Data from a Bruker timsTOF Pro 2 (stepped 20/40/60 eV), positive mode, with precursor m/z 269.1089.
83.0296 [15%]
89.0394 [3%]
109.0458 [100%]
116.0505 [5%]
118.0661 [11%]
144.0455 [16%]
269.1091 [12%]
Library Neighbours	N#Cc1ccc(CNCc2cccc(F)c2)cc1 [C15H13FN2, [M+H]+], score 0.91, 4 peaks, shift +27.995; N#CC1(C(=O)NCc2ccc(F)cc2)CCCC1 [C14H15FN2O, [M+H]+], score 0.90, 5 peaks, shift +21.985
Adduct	[M+H]+
Neutral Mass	268.1012
Candidate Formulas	C8H15ClF2N6 (+0.5 ppm), C16H13FN2O (+1.6 ppm), C8H20N4O2S2 (-4.3 ppm), C16H16N2S (-6.7 ppm); 24 CHNOPSFCl formulas within 10 ppm
Formula	C16H13FN2O
Smiles	O=C(NCc1ccc(F)cc1)c1ccc2cc[nH]c2c1
